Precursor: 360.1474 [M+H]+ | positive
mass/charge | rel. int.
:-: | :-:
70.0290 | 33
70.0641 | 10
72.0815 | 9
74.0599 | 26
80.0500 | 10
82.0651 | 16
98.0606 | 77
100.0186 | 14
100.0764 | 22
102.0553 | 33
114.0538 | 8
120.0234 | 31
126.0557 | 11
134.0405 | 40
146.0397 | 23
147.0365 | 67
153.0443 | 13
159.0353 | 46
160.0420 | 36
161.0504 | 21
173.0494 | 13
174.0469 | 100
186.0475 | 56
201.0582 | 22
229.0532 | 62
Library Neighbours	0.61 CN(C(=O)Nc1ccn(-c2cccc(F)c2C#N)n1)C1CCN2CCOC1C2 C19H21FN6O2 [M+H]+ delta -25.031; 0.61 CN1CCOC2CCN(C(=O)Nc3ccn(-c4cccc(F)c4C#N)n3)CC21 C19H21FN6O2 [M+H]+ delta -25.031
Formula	C17H18FN5O3
Name	N-[1-(2-cyano-3-fluorophenyl)-1H-pyrazol-3-yl]-2-(methoxymethyl)morpholine-4-carboxamide
Smiles	COCC1CN(C(=O)Nc2ccn(-c3cccc(F)c3C#N)n2)CCO1
Instrument	Bruker timsTOF Pro 2
Collision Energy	60 eV
Ccs	182.1
